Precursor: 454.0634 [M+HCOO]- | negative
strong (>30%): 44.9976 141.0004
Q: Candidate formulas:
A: C18H19NO6S2 (-0.4 ppm), C19H9F6N3O (+0.5 ppm), C16H13F2N5O4S (-1.1 ppm), C11H13F6N5O3S (+2.1 ppm), C15H18Cl2F5NO2 (+4.2 ppm); 116 CHNOPSFCl formulas within 5 ppm
Q: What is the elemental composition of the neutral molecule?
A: C18H19NO6S2
Q: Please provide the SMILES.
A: c1ccccc1S(=O)(=O)C1CS(=O)(=O)CC1NCc1ccc2c(c1)OCO2
Q: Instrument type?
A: Orbitrap ID-X
Q: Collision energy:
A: NCE 20
